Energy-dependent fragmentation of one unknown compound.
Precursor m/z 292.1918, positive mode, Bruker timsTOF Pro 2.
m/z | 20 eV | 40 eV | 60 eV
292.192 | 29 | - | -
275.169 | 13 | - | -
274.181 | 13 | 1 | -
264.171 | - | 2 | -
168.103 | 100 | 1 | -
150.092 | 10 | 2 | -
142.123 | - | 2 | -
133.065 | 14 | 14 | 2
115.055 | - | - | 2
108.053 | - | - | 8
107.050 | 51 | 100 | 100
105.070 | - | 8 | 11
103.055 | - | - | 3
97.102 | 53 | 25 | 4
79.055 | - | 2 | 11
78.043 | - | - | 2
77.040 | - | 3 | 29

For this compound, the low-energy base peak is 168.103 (C9H14NO2+) and the high-energy base peak is 107.050 (C7H7O+).
Precursor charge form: [M+H]+. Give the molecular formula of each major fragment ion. 274.181 C17H24NO2+, 168.103 C9H14NO2+, 150.092 C9H12NO+, 133.065 C9H9O+, 107.050 C7H7O+, 105.070 C8H9+, 97.102 C7H13+, 79.055 C6H7+. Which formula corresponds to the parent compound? C17H25NO3. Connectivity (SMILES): O=C(NC(CO)Cc1ccc(O)cc1)C1CCCCCC1. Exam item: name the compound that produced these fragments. N-[(2S)-1-hydroxy-3-(4-hydroxyphenyl)propan-2-yl]cycloheptanecarboxamide.
